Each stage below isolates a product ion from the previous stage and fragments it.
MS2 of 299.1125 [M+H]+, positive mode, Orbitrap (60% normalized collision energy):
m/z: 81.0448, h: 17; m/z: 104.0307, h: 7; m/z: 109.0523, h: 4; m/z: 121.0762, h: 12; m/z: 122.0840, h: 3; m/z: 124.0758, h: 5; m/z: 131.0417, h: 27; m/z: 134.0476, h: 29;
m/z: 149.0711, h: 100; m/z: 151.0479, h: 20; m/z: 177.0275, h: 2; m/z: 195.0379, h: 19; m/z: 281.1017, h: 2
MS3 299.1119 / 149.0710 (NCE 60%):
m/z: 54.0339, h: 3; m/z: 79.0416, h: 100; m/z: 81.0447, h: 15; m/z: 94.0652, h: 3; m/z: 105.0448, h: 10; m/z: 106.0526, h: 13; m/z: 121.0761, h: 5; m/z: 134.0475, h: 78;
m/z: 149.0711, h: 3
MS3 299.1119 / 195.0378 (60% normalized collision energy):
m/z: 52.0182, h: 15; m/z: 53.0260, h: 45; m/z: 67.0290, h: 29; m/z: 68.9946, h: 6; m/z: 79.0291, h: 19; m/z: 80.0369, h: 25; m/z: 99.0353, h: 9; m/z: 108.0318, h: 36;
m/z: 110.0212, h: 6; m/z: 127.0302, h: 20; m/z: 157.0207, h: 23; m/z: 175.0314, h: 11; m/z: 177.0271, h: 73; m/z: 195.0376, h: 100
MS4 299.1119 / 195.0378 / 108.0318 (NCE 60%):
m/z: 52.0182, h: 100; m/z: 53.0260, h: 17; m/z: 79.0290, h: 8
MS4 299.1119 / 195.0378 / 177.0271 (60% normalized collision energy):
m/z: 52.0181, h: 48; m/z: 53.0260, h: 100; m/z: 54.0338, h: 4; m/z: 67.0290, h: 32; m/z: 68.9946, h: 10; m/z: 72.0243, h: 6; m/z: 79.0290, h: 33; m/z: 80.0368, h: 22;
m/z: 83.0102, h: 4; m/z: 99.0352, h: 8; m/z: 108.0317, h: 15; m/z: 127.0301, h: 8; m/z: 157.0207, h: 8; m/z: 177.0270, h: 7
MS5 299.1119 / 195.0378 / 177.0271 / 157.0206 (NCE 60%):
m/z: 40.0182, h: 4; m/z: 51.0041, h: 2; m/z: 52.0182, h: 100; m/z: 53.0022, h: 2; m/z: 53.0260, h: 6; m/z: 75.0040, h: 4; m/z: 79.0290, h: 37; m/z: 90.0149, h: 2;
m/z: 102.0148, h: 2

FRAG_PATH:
C13H14F3N4O+, minus C5H5F3N2 gives C8H9N2O+
1. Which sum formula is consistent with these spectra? C13H13F3N4O
2. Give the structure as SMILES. CCc1ccncc1NC(=O)c1ccn(CC(F)(F)F)n1
